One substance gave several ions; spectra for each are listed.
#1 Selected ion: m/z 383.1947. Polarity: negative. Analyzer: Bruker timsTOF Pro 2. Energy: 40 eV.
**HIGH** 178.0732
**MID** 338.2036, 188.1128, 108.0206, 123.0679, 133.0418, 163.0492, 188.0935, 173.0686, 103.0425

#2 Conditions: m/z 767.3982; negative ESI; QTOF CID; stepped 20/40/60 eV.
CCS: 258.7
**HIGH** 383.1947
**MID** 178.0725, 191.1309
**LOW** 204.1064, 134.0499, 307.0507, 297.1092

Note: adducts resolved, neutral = 384.2020 from 383.1947 as [M-H]-; 384.2027 from 767.3982 as [2M-H]-.
{"formula": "C18H24N8O2", "fragments": "from the [2M-H]- precursor, 383.1947 C18H23N8O2-, 178.0725 C7H8N5O-", "smiles": "CC(C)Cn1nnc2c1CC(c1nc(CC(=O)Nc3ccn(C)n3)no1)CC2"}
